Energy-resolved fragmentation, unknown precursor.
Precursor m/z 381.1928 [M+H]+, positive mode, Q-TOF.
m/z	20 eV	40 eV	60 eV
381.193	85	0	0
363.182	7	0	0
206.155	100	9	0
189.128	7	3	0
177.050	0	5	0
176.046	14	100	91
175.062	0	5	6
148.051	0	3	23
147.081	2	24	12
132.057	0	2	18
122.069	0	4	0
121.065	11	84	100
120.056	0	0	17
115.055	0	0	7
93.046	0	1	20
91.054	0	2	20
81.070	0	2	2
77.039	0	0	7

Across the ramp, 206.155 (C13H20NO+) is the base peak at the low end and 121.065 (C8H9O+) at the high end.
{"fragments": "206.155 C13H20NO+, 176.046 C8H6N3O2+, 148.051 C7H6N3O+, 147.081 C10H11O+, 132.057 C7H6N3+, 121.065 C8H9O+, 120.056 C6H6N3+, 91.054 C7H7+", "formula": "C21H24N4O3", "smiles": "COc1ccc(C2CCCCCN2C(=O)c2cnc3c(cnn3C)c2O)cc1"}
